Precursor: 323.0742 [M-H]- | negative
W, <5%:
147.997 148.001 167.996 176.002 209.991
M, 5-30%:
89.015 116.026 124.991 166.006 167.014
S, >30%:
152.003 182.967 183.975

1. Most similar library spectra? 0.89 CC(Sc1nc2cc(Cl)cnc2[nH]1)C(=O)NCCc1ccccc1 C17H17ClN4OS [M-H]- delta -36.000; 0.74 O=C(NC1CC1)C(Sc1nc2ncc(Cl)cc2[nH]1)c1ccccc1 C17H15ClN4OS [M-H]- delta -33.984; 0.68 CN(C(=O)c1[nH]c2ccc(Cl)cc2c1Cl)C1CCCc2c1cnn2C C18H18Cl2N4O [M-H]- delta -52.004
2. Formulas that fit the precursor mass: C9H20ClF2N2O4P (-0.8 ppm), C14H17ClN4OS (+1.0 ppm), C13H22Cl2N2OS (-4.7 ppm), C9H19F2O8P (+9.0 ppm); 83 CHNOPSFCl formulas within 10 ppm
3. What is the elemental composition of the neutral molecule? C14H17ClN4OS
4. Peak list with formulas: 183.975 C6H3ClN3S-, 152.003 C6H3ClN3-, 116.026 C6H2N3-
5. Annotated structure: CC(Sc1nc2ncc(Cl)cc2[nH]1)C(=O)NC1CCCC1
6. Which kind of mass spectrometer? Bruker timsTOF Pro 2
7. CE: 60 eV
8. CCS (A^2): 173.0
